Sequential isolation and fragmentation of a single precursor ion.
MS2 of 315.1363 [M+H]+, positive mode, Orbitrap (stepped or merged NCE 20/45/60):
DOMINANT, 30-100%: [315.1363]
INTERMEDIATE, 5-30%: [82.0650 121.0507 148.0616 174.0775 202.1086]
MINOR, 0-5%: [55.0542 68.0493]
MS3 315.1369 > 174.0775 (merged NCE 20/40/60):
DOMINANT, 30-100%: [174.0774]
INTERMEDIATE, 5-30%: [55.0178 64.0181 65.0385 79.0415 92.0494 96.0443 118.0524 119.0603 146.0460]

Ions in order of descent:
C15H16FN6O+ -(C7H8FNO)-> C8H8N5+
Top-ranked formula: C15H15FN6O. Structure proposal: Fc1ccc(OCC2CCN(c3ccc4nncn4n3)C2)nc1.
